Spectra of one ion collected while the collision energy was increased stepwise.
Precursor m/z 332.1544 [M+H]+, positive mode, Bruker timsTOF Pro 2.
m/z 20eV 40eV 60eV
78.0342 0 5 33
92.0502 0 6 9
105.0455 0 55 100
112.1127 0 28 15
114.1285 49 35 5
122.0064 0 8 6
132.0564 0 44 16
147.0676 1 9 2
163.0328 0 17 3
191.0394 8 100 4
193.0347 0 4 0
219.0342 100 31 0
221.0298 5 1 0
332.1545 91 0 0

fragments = 219.0342 C9H7N4OS+; 191.0394 C8H7N4S+; 114.1285 C7H16N+; 112.1127 C7H14N+; 78.0342 C5H4N+
formula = C16H21N5OS
smiles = CC1CCCC(C)N1C(=O)CSc1n[nH]c(-c2ccccn2)n1
name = 1-(2,6-dimethylpiperidin-1-yl)-2-{[5-(pyridin-2-yl)-1H-1,2,4-triazol-3-yl]sulfanyl}ethan-1-one
